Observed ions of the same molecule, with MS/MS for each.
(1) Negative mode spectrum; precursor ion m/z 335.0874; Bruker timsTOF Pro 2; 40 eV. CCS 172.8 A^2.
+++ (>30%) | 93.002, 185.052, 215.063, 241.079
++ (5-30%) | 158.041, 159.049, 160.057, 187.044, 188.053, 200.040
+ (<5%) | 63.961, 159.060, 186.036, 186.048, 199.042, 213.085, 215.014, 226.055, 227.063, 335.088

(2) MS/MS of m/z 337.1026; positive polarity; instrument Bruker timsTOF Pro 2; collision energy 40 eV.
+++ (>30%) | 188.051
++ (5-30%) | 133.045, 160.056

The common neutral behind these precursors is 336.0947 from 335.0874 as [M-H]-; 336.0953 from 337.1026 as [M+H]+.
Formula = C16H17FN2O3S
Fragments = from the [M+H]+ precursor, 188.051 C11H7FNO+; 160.056 C10H7FN+
Smiles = CCS(=O)(=O)C1CN(C(=O)c2c[nH]cc2-c2ccc(F)cc2)C1
